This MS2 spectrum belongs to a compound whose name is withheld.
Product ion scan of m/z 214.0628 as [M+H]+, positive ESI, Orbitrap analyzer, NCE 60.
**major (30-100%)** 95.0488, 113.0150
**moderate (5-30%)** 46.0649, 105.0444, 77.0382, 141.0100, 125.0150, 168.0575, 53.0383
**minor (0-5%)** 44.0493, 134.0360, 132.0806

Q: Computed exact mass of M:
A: 213.0557
Q: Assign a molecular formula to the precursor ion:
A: C10H13ClNO2+
Q: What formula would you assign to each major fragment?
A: 141.0100 C7H6ClO+, 125.0150 C7H6Cl+, 113.0150 C6H6Cl+, 77.0382 C6H5+, 46.0649 C2H8N+
Q: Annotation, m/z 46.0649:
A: C2H8N+
Q: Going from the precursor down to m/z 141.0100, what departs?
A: C3H7NO
Q: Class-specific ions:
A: 125.0150 = chlorobenzyl, 77.0382 = phenyl
Q: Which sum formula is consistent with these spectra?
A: C10H12ClNO2
Q: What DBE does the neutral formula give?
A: 5
Q: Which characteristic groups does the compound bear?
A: carboxylic acid, tertiary amine, benzene ring, aryl chloride
Q: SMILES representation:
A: CN(C)C(C(=O)O)c1ccccc1Cl
